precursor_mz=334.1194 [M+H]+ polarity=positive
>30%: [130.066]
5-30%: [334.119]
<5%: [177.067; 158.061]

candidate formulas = C12H21ClN5O2P (0.0 ppm), C19H15N3O3 (+2.3 ppm), C9H13F6N7 (-4.6 ppm); 69 CHNOPSFCl formulas within 10 ppm
formula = C19H15N3O3
fragments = 177.067 C9H9N2O2+; 130.066 C9H8N+
smiles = CN1C(=O)c2ccc(NC(=O)Cc3c[nH]c4ccccc34)cc2C1=O
instrument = Bruker timsTOF Pro 2
collision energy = 20 eV
ccs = 185.8
